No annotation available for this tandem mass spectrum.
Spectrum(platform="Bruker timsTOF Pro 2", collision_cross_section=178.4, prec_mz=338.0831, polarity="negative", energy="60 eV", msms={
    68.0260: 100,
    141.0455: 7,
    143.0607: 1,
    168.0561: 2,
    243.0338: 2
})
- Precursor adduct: [M-H]-
- Report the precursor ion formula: C15H12N7OS-
- Determine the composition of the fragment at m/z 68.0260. C2H2N3-
- Mass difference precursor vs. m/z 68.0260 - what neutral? C13H10N4OS
- Which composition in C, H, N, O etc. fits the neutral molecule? C15H13N7OS
- What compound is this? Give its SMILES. O=c1[nH]c(SCCn2cncn2)nc2c1cnn2-c1ccccc1
